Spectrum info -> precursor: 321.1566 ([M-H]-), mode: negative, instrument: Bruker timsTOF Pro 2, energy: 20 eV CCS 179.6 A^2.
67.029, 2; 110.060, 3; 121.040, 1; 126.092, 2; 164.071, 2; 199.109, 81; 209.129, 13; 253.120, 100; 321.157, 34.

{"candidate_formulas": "C15H22N4O4 (-0.7 ppm), C15H25ClF2N2O (+4.7 ppm), C15H27FO4S (+7.7 ppm), C15H22F4N2O (-9.2 ppm); 27 CHNOPSFCl formulas within 10 ppm", "formula": "C15H22N4O4", "smiles": "CN(C)C(=O)C1CCC(C(=O)O)N(C(=O)CCn2cccn2)C1"}
